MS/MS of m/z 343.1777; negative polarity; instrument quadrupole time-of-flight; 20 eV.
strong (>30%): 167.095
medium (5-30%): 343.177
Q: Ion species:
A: [M-H]-
Q: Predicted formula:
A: C18H24N4O3
Q: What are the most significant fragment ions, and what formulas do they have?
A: 167.095 C7H11N4O-
Q: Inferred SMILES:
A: COC1CN(C(=O)Cc2cccc(OC(C)C)c2)CC1c1c[nH]nn1
